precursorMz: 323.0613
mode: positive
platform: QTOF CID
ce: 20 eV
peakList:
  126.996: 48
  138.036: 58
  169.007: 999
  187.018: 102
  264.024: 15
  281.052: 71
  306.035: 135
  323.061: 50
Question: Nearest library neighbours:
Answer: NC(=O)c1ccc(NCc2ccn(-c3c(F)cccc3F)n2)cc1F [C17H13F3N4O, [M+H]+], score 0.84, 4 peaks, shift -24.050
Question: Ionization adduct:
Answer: [M+H]+
Question: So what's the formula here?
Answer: C13H11FN4O3S
Question: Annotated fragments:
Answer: 306.035 C13H9FN3O3S+; 281.052 C11H10FN4O2S+; 169.007 C6H5N2O2S+
Question: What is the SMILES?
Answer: s1cc(C(=O)Nc2ccc(F)c(C(N)=O)c2)nc1NC(C)=O
